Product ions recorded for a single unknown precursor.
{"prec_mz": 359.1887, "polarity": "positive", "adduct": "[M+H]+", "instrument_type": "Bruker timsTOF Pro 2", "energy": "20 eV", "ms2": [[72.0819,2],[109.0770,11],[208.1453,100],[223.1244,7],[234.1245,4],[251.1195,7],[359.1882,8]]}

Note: [M+H]+ assumed; M = 359.1887 - 1.0073 = 358.1814 Da.
Mass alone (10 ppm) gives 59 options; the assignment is C19H23FN4O2, error +2.6 ppm, RDBE 10.
Diagnostic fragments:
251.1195 C13H16FN2O2+, loss of C6H8N2
234.1245 C12H16N3O2+, loss of C7H8FN
223.1244 C12H16FN2O+, loss of C7H8N2O
ID: CCCC(NC(=O)NCc1ccc(F)cc1)C(=O)NCc1cccnc1  FORMULA: C19H23FN4O2
